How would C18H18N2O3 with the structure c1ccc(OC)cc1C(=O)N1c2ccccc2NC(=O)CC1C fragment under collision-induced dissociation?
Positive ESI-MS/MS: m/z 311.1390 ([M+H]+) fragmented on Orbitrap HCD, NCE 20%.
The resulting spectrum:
135.0438 = 999; 159.0914 = 207; 225.1021 = 178; 243.1126 = 48; 311.1388 = 38
